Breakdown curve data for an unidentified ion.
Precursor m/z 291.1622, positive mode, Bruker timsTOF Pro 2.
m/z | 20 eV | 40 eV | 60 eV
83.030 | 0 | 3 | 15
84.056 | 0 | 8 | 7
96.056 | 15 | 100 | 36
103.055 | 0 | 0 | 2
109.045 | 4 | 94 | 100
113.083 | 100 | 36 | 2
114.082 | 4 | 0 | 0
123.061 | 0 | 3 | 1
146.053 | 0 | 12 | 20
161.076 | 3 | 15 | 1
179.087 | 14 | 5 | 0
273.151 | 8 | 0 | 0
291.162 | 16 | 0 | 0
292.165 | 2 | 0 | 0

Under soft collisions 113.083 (C4H9N4+) leads; under hard collisions 109.045 (C7H6F+) leads.
ADDUCT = [M+H]+
FRAGMENTS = 179.087 C11H12FO+, 161.076 C11H10F+, 146.053 C10H7F+, 113.083 C4H9N4+, 109.045 C7H6F+, 96.056 C4H6N3+
FORMULA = C15H19FN4O
SMILES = c1ccc(CC(C)CC(=O)NCc2n[nH]c(C)n2)cc1F
